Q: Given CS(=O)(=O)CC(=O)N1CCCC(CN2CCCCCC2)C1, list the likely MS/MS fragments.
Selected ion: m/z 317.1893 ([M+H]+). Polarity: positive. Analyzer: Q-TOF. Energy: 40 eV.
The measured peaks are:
317.1901/721 [C15H29N2O3S+] 218.0857/89 [C9H16NO3S+] 197.2021/185 [C12H25N2+] 164.0382/28 [C5H10NO3S+] 152.1443/22 [C10H18N+] 150.0227/37 [C4H8NO3S+] 139.1001/40 [C8H13NO+] 112.1130/999 [C7H14N+] 100.1128/28 [C6H14N+] 98.0974/221 [C6H12N+] 97.0896/25 [C6H11N+] 81.0706/82 [C6H9+]
CCS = 166.1
